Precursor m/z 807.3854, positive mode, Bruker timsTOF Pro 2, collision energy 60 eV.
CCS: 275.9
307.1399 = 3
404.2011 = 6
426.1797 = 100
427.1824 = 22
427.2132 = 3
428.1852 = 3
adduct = [2M+H]+
formula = C24H25N3O3
precursor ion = C48H51N6O6+
smiles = c1(N2CCCC2=O)ccc(CC(=O)N2CCCCC2c2nc3ccccc3o2)cc1
